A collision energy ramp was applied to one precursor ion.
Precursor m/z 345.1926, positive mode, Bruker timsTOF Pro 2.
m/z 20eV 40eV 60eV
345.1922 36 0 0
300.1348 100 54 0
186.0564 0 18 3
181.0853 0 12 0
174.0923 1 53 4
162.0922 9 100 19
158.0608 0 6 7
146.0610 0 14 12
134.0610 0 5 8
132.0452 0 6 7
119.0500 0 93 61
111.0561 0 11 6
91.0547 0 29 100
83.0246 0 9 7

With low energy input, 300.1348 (C16H18N3O3+) is the prominent product ion; with high energy input, 91.0547 (C7H7+) is.
Q: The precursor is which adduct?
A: [M+H]+
Q: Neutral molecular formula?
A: C18H24N4O3
Q: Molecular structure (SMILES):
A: Cc1noc(C2CN(Cc3ccccc3C(=O)N(C)C)CC(C)O2)n1
